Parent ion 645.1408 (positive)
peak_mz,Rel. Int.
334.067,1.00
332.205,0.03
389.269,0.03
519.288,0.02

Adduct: [2M+Na]+
Formula: C13H17N3O2S2
Rdbe: 7
Instrument: Bruker timsTOF Pro 2
Collision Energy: 20/40/60 eV combined
Ccs: 244.6
